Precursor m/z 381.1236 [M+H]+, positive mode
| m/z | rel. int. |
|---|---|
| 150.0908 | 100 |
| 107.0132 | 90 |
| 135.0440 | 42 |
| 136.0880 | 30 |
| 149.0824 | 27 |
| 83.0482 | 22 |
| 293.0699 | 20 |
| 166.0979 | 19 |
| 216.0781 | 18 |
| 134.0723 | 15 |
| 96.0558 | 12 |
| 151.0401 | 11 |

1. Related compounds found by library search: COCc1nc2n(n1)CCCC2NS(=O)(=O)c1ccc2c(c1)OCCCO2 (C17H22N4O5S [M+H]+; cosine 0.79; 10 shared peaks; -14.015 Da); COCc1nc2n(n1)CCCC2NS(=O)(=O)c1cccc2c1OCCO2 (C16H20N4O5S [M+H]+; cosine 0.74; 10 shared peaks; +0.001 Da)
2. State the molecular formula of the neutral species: C16H20N4O5S
3. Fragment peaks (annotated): 293.0699 C12H13N4O3S+; 166.0979 C8H12N3O+; 149.0824 C7H9N4+; 136.0880 C7H10N3+; 135.0440 C8H7O2+; 134.0723 C7H8N3+; 107.0132 C6H3O2+; 96.0558 C4H6N3+
4. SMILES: COCc1nc2n(n1)CCCC2NS(=O)(=O)c1ccc2c(c1)OCCO2
5. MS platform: Bruker timsTOF Pro 2
6. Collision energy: 60 eV
7. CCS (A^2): 187.6
